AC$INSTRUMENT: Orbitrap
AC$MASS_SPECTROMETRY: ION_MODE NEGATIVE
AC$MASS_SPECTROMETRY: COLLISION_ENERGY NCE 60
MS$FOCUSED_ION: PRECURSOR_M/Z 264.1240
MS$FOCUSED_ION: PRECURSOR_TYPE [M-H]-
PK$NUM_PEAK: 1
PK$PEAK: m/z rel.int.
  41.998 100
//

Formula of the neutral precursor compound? C14H19NO4
Best-matching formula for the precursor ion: C14H18NO4-
Which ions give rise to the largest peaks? 41.998 CNO-
double_bond_equivalents: 6
Which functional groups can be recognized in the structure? carboxylic acid, carbamate, benzene ring
Connectivity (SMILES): CC(C)(C)OC(=O)NC(CC(=O)O)c1ccccc1
